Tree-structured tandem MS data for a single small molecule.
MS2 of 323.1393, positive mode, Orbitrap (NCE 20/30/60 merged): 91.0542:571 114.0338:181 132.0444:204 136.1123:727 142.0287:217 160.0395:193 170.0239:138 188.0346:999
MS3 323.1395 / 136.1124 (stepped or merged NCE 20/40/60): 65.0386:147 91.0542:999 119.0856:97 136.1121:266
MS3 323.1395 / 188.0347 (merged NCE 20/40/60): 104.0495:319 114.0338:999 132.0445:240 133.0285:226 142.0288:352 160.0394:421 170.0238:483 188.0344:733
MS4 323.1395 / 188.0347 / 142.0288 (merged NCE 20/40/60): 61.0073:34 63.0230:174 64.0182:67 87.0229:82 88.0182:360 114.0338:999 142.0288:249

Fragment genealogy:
C19H19N2O3+, minus C10H5NO3 gives C9H14N+
C19H19N2O3+, minus C9H13N gives C10H6NO3+, minus CH2O2 gives C9H4NO+
Which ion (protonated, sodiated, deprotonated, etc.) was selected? [M+H]+. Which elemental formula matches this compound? C19H18N2O3. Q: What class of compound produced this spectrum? Cinnamic acids and derivatives / Hydroxycinnamic acids and derivatives. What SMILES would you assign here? N#CC(=Cc1ccc(O)c(O)c1)C(=O)NCCCc1ccccc1. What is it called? TYRPHOSTIN AG 555.
